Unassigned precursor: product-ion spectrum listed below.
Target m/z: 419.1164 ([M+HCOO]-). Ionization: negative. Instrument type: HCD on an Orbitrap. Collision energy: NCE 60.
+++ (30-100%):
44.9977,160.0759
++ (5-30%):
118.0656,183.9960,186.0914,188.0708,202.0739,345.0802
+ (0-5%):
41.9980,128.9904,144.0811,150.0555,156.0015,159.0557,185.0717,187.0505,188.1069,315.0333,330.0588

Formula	C20H20ClFN2O2
Name	N-[(3-CHLORO-4-FLUOROPHENYL)METHYL]-1-(4-ACETAMIDOPHENYL)CYCLOBUTANE-1-CARBOXAMIDE
Smiles	CC(=O)Nc1ccc(C2(C(=O)NCc3ccc(F)c(Cl)c3)CCC2)cc1
